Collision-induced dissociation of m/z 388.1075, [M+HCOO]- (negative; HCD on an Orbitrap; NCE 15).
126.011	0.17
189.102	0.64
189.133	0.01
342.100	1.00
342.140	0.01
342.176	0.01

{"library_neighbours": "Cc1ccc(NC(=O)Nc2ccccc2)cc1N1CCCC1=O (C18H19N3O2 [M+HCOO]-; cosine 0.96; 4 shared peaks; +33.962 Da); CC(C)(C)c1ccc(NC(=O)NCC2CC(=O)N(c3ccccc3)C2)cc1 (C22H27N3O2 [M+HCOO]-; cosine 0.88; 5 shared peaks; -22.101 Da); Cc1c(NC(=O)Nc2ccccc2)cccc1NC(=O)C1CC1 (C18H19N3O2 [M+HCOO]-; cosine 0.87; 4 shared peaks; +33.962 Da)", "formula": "C18H18ClN3O2", "fragments": "342.100 C18H17ClN3O2-", "neutral_losses": "CH2O2 (formic acid from the adduct) to 342.100", "smiles": "O=C(Nc1ccc(C(=O)N2CCCC2)cc1)Nc1cccc(Cl)c1"}
